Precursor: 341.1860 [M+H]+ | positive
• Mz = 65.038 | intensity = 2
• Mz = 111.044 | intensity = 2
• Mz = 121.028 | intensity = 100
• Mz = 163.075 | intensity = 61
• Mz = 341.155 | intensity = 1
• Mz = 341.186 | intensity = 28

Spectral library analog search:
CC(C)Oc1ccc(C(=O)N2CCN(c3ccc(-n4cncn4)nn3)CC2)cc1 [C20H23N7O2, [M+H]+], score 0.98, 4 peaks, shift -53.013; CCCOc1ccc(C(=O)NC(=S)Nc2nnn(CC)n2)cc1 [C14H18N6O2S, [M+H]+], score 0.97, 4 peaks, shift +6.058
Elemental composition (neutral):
C20H24N2O3
Peak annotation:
163.075 C10H11O2+, 121.028 C7H5O2+
What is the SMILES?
CC(C)Oc1ccc(C(=O)Nc2ccccc2N2CCOCC2)cc1
Instrument:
Orbitrap ID-X
CE:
NCE 20/30/60 merged
